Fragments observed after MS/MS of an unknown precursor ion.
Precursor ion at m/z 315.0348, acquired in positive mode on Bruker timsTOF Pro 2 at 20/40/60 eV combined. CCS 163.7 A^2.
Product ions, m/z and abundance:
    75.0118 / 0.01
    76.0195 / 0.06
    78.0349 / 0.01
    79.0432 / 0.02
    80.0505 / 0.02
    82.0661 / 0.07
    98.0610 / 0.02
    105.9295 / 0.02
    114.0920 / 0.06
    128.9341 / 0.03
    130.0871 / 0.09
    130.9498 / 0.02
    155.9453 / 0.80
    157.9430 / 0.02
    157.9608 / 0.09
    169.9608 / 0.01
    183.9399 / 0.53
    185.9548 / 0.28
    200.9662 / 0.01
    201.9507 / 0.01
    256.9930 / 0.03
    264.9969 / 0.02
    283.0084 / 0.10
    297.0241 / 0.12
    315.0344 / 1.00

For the [M+H]+ case the neutral comes to 315.0348 - 1.0073 = 314.0275 Da.
The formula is C12H15BrN2O3 (+2.9 ppm, RDBE 6).
Annotated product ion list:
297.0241 C12H14BrN2O2+, loss of water (H2O)
283.0084 C11H12BrN2O2+, loss of methanol (CH4O)
185.9548 C6H5BrNO+, loss of C6H11NO2
183.9399 C6H3BrNO+, loss of C6H13NO2
157.9608 C5H5BrN+, loss of C7H11NO3
155.9453 C5H3BrN+, loss of C7H13NO3
130.0871 C6H12NO2+, loss of C6H4BrNO
114.0920 C6H12NO+, loss of C6H4BrNO2
82.0661 C5H8N+, loss of C7H8BrNO3
All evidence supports C12H15BrN2O3 with the connectivity C(O)C1CC(OC)CN1C(=O)c1cncc(Br)c1.
